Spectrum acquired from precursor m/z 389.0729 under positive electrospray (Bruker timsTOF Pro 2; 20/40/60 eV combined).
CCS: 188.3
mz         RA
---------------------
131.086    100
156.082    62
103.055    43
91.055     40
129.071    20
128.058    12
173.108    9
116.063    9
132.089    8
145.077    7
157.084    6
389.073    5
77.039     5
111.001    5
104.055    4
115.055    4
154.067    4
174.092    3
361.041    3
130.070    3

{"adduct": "[M+H]+", "diagnostic_ions": "77.039 = phenyl", "formula": "C19H17ClN2O3S", "rdbe": "12", "smiles": "O=S(=O)(Cc1nc(C2(c3ccccc3)CCC2)no1)c1ccc(Cl)cc1", "name": "5-[(4-chlorobenzenesulfonyl)methyl]-3-(1-phenylcyclobutyl)-1,2,4-oxadiazole"}
